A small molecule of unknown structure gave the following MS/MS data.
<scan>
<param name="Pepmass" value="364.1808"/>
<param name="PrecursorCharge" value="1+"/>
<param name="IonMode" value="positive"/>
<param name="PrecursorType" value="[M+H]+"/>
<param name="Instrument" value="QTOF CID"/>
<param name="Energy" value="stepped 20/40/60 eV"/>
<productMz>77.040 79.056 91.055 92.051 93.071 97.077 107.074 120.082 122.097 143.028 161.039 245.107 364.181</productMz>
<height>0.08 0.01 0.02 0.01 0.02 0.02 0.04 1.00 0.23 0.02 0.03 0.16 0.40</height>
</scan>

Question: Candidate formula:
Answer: C17H25N5O2S
Question: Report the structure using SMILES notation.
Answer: Cc1ccc(CN2CCN(S(=O)(=O)c3cn(C)c(C)n3)CC2)c(C)n1
